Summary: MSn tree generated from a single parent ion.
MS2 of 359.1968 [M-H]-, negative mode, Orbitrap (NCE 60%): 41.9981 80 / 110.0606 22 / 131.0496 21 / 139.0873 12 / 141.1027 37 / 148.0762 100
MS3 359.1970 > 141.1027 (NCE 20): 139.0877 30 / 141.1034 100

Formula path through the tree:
C20H27N2O4- -(C13H14O3)-> C7H13N2O-
Which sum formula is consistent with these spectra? C20H28N2O4. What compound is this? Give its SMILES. O=C(O)c1ccc(CCC(=O)N2CCC(C(=O)N(C)C(C)C)CC2)cc1.
